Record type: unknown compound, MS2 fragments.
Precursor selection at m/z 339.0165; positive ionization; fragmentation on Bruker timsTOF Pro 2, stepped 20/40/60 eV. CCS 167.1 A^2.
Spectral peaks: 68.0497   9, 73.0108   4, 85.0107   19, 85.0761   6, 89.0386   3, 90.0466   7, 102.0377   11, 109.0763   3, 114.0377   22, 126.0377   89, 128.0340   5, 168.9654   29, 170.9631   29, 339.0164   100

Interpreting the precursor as [M+H]+ gives M = 339.0165 - 1.0073, i.e. 338.0092 Da.
Allowing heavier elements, C14H15BrN2OS fits at +1.1 ppm (RDBE 8).
Reading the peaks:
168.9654 C7H6Br+, loss of C7H10N2OS
126.0377 C6H8NS+, loss of C8H8BrNO
114.0377 C5H8NS+, loss of C9H8BrNO
90.0466 C7H6+, loss of C7H10BrN2OS
Substructure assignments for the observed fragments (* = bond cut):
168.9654 *Cc1ccccc1Br
126.0377 *Cc1sc(C)nc1C
114.0377 *c1sc(C)nc1C
90.0466 *Cc1ccccc1*
With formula C14H15BrN2OS, the structure that explains the spectrum is Cc1nc(C)c(CNC(=O)Cc2ccccc2Br)s1.
